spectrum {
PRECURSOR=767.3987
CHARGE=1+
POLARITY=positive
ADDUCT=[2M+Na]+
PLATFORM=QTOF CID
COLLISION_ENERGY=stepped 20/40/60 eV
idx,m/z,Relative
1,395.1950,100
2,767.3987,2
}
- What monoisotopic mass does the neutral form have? 372.2049
- Which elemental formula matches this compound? C21H28N2O4
- Peak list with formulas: 395.1950 C21H28N2NaO4+
